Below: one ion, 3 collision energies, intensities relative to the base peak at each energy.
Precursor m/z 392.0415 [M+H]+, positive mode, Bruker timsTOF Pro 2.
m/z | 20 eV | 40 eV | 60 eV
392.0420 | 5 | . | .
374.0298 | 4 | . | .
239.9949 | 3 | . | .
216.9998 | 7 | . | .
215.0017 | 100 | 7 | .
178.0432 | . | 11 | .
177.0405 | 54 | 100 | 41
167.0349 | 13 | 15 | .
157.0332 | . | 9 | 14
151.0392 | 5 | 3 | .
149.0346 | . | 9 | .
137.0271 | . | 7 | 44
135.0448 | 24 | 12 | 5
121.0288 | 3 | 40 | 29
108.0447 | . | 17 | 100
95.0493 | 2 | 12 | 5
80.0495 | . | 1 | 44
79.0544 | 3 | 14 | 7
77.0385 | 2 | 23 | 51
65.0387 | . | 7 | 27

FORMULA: C15H12F3NO6S
SMILES: COc1ccc(C(=O)O)cc1S(=O)(=O)Nc1ccccc1OC(F)(F)F
